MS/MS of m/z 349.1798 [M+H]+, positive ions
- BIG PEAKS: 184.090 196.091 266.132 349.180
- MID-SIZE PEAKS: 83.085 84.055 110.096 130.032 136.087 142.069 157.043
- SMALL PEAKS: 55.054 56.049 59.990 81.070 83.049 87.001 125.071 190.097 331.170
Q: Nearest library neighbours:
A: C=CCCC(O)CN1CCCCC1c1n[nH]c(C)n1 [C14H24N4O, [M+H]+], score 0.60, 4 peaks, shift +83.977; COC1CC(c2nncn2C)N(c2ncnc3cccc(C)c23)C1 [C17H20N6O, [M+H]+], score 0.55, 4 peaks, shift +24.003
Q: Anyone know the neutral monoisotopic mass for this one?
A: 348.1732
Q: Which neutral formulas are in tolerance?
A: C15H26ClFN4O2 (-0.9 ppm), C10H27Cl2FN8 (+1.6 ppm), C16H24N6OS (-2.0 ppm), C8H23ClF2N10O (+3.5 ppm), C18H24F4O2 (+3.7 ppm); 25 CHNOPSFCl formulas within 5 ppm
Q: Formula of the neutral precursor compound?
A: C16H24N6OS
Q: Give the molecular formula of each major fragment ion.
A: 266.132 C13H20N3OS+; 196.091 C9H14N3S+; 184.090 C8H14N3S+
Q: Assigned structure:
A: Cn1ncnc1C1(O)CCN(c2nc(C3CCCCC3)ns2)CC1
Q: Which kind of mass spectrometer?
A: Orbitrap ID-X
Q: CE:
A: stepped or merged NCE 20/30/60
